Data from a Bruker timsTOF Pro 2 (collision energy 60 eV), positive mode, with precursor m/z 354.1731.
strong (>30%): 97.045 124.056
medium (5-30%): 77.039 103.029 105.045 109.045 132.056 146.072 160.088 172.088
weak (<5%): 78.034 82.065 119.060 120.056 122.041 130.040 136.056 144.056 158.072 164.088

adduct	[M+H]+
neutral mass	353.1652
fragments	124.056 C7H7FN+; 109.045 C7H6F+; 97.045 C6H6F+
formula	C19H20FN5O
rdbe	12
groups	amide, tertiary amine, nitrile, benzene ring, pyridine, aryl fluoride
smiles	N#Cc1cccnc1N1CCCN(C(C(N)=O)c2ccc(F)cc2)CC1
name	2-[4-(3-cyanopyridin-2-yl)-1,4-diazepan-1-yl]-2-(4-fluorophenyl)acetamide
